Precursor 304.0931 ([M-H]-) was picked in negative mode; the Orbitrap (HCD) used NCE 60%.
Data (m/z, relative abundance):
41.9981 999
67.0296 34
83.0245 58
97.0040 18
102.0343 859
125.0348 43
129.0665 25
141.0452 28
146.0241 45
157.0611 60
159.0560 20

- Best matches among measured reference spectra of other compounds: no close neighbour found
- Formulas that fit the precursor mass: C14H15N3O5 (-2.6 ppm), C13H21FNO2PS (-3.6 ppm), C20H13F2N (-4.0 ppm); 17 CHNOPSFCl formulas within 5 ppm
- Formula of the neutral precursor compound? C14H15N3O5
- Any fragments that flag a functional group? 41.9981 = cyanate
- Moieties: carboxylic acid, amide, methoxy, benzene ring
- SMILES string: COCCNC(=O)Cn1nc(C(=O)O)c2ccccc2c1=O
